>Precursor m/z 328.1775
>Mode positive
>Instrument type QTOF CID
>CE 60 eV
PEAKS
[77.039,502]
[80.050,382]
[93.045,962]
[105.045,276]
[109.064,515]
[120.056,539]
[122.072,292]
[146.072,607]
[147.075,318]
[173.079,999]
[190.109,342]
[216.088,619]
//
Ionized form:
[M+H]+
If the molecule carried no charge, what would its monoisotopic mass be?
327.1695
Annotate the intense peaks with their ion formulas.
216.088 C10H10N5O+; 146.072 C8H8N3+; 120.056 C6H6N3+; 109.064 C7H9O+; 93.045 C5H5N2+
Anyone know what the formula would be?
C17H21N5O2
Which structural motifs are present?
amide, pyrazole
Identify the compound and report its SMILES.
Cc1ccc(-n2nc(C)cc2NC(=O)C2CCOC2C2CC2)nn1
Name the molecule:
rac-(2R,3S)-2-cyclopropyl-N-[3-methyl-1-(6-methylpyridazin-3-yl)-1H-pyrazol-5-yl]oxolane-3-carboxamide
